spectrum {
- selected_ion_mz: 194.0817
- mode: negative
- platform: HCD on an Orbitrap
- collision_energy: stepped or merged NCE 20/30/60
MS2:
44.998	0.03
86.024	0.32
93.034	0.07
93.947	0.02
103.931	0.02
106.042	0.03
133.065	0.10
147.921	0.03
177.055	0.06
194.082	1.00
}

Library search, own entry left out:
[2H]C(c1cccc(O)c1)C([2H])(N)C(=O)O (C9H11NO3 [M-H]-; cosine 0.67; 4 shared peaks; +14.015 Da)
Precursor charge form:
[M-H]-
Molecular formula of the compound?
C10H13NO3
SMILES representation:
CC(N)(Cc1ccc(O)cc1)C(=O)O
Molecule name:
Metyrosine
